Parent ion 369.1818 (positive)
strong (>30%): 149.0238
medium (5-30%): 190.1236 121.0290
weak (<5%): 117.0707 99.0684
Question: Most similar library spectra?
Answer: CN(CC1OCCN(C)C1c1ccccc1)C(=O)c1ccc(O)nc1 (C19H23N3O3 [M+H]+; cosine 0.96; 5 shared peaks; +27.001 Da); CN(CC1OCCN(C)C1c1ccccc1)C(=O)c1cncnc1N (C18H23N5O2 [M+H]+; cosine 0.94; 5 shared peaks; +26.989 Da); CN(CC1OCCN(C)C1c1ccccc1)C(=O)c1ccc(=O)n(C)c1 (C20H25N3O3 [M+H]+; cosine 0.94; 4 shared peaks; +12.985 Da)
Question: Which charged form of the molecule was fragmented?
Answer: [M+H]+
Question: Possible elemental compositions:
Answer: C21H24N2O4 (+2.5 ppm), C21H24F4O (-4.9 ppm), C11H28N8O2S2 (-8.5 ppm); 67 CHNOPSFCl formulas within 10 ppm
Question: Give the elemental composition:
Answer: C21H24N2O4
Question: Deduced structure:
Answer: CN(CC1OCCN(C)C1c1ccccc1)C(=O)c1ccc(C(=O)O)cc1
Question: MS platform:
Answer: Bruker timsTOF Pro 2
Question: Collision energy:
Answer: 40 eV
Question: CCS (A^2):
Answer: 193.8
